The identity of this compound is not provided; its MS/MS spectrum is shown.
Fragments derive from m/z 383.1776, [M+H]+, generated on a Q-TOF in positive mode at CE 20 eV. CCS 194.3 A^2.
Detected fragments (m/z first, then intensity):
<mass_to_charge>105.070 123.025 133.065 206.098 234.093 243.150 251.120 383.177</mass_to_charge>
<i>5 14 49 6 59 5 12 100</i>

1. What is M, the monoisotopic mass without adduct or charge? 382.1693
2. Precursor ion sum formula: C22H24FN2O3+
3. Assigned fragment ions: 251.120 C13H16FN2O2+, 234.093 C13H13FNO2+, 206.098 C12H13FNO+, 133.065 C9H9O+, 123.025 C7H4FO+
4. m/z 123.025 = C7H4FO+
5. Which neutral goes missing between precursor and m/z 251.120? C9H8O
6. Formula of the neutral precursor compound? C22H23FN2O3
7. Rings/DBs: 12
8. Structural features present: amide; benzene ring; piperidine; aryl fluoride
9. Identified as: N-[(1,3-dihydro-2-benzofuran-5-yl)methyl]-1-(4-fluorobenzoyl)piperidine-3-carboxamide
10. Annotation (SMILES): O=C(NCc1ccc2c(c1)COC2)C1CCCN(C(=O)c2ccc(F)cc2)C1
